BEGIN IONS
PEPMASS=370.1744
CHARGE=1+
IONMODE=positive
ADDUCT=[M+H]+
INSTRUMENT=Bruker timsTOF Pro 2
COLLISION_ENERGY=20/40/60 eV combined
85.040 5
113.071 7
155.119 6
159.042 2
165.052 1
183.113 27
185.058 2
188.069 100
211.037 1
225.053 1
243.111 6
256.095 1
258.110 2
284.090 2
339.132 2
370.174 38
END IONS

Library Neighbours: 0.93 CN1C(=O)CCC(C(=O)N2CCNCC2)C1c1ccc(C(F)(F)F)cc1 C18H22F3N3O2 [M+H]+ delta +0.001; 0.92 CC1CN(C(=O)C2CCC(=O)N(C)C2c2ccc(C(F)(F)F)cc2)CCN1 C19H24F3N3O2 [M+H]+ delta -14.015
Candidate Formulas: C14H24N7O3P (-1.9 ppm), C18H22F3N3O2 (+1.9 ppm), C16H27N5OS2 (+3.8 ppm), C14H18F3N9 (+9.2 ppm); 68 CHNOPSFCl formulas within 10 ppm
Formula: C18H22F3N3O2
Fragments: 188.069 C9H9F3N+; 183.113 C9H15N2O2+; 113.071 C5H9N2O+
Smiles: CN1C(=O)CCC(C(=O)N2CCC(N)C2)C1c1ccc(C(F)(F)F)cc1
